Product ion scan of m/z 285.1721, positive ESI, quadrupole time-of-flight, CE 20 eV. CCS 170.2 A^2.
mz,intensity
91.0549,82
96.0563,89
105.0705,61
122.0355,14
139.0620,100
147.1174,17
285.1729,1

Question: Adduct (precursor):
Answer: [M+H]+
Question: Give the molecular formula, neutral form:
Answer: C16H20N4O
Question: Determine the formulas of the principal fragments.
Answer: 147.1174 C11H15+; 139.0620 C5H7N4O+; 122.0355 C5H4N3O+; 105.0705 C8H9+; 96.0563 C4H6N3+; 91.0549 C7H7+
Question: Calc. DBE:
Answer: 9
Question: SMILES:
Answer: CC(C)CC(NC(=O)Nc1cccnn1)c1ccccc1
